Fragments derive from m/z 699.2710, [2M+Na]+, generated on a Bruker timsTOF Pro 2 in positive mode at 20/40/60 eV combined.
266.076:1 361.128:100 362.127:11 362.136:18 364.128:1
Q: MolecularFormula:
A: C15H22N4O3S
